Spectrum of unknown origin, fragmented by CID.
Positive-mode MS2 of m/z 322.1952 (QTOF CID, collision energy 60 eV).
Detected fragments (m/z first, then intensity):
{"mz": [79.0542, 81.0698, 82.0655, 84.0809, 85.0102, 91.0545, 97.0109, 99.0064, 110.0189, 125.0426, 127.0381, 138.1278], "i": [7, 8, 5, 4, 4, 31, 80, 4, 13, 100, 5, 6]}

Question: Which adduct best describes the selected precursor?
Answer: [M+H]+
Question: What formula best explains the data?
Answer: C17H27N3OS
Question: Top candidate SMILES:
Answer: C=C(C)CN1CCC(NC(=O)NC(C)c2ccc(C)s2)CC1
